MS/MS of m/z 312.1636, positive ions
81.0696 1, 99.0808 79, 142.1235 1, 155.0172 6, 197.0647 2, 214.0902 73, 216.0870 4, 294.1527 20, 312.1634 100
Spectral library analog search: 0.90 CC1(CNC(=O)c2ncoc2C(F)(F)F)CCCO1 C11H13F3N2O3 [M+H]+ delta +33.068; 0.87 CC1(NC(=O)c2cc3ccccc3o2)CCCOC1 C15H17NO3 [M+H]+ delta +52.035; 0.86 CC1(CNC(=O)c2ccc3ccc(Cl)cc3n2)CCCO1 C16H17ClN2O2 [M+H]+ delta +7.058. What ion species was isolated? [M+H]+. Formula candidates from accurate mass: C14H19F2N5O (+1.8 ppm), C16H25NO3S (+2.6 ppm), C9H19F6N5 (+6.0 ppm); 23 CHNOPSFCl formulas within 10 ppm. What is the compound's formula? C16H25NO3S. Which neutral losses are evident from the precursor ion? H2O (water) to 294.1527. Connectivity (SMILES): Cc1ccc(S(=O)(=O)CC(C)NCC2(C)CCCO2)cc1. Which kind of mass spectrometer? Bruker timsTOF Pro 2. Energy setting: 20 eV. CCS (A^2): 175.4.
